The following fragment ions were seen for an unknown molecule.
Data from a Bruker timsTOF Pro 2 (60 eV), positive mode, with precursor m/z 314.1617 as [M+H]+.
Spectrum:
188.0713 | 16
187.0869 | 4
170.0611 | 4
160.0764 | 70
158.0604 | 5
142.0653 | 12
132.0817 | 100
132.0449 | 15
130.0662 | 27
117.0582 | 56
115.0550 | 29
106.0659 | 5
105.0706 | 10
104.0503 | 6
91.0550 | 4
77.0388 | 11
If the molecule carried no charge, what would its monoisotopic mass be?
313.1539
Elemental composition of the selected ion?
C16H20N5O2+
Give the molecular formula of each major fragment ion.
160.0764 C10H10NO+; 132.0817 C9H10N+; 130.0662 C9H8N+; 117.0582 C8H7N+; 115.0550 C9H7+
m/z 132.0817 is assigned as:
C9H10N+
The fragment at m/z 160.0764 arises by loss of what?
C6H10N4O
Key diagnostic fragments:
77.0388 = phenyl
What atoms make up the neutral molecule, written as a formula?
C16H19N5O2
Rings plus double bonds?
10
Which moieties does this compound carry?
amide; lactam; benzene ring
Assigned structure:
Cc1nnc(C(C)NC(=O)c2ccccc2N2CCCC2=O)[nH]1
